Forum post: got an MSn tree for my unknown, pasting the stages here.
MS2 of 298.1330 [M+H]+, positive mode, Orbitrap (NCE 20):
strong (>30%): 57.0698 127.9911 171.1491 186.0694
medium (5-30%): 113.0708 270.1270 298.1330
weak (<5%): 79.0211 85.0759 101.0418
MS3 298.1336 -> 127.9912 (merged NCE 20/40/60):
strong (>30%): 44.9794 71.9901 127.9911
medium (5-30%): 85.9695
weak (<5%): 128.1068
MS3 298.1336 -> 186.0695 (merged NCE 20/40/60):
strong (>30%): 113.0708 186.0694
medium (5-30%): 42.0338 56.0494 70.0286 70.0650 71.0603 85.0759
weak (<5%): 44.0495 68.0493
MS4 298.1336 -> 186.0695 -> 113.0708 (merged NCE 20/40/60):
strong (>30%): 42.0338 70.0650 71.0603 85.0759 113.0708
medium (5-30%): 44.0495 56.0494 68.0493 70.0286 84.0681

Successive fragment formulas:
C12H20N5O2S+ -(C9H18N2O)-> C3H2N3OS+
1. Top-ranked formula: C12H19N5O2S
2. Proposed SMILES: C1CN(C(=O)Nc2cnns2)CCN1C(=O)C(C)(C)C
